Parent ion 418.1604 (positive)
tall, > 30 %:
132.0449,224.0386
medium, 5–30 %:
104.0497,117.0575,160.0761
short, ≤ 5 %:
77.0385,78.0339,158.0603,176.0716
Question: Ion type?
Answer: [M+H]+
Question: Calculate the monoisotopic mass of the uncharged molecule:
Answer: 417.1522
Question: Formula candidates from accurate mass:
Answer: C21H24FN3O3S (+2.1 ppm), C9H21F6N9OS (+8.9 ppm), C16H33FNO4PS2 (-9.9 ppm); 149 CHNOPSFCl formulas within 10 ppm
Question: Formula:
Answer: C21H24FN3O3S
Question: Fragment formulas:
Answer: 224.0386 C10H10NO3S+; 160.0761 C10H10NO+; 132.0449 C8H6NO+; 117.0575 C8H7N+; 104.0497 C7H6N+; 78.0339 C5H4N+
Question: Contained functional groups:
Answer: amide, aniline nitrogen, sulfonamide, benzene ring, piperidine, aryl fluoride
Question: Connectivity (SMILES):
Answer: O=C(c1ccc(N2CCCS2(=O)=O)cc1)N1CCC(Nc2ccc(F)cc2)CC1
Question: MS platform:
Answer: Bruker timsTOF Pro 2
Question: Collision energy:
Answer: 60 eV
Question: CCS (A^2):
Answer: 207.0
